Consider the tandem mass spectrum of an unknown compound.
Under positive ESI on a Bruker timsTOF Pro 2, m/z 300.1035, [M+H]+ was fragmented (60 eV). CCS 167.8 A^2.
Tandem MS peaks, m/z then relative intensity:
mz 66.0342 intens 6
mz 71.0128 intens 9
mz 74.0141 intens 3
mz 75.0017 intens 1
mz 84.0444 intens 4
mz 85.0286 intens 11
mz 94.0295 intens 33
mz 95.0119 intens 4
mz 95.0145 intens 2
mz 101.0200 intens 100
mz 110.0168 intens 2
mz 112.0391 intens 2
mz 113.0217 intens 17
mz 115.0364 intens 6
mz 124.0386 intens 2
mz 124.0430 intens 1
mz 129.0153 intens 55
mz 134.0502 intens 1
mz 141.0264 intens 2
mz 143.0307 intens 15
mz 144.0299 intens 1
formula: C14H15F2NO4
smiles: CC(COc1ccc(F)cc1F)NC(=O)C1CC1C(=O)O
